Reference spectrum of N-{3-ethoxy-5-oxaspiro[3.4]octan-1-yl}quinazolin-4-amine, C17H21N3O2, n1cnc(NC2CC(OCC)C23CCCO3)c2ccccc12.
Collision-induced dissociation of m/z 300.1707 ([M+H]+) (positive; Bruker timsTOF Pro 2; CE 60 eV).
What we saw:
DOMINANT, over 30%: 77.0384 [C6H5+] 79.0543 [C6H7+] 81.0700 [C6H9+] 118.0532 129.0452 [C8H5N2+] 145.0765 146.0716 [C8H8N3+]. INTERMEDIATE, 5 to 30%: 81.0336 [C5H5O+] 85.0284 [C4H5O2+] 102.0344 104.0496 [C7H6N+] 128.0499 131.0604 [C8H7N2+] 157.0647 158.0723 [C9H8N3+] 170.0736 [C10H8N3+] 171.0926 172.0875 [C10H10N3+] 181.0768 [C12H9N2+] 184.0867 [C11H10N3+].
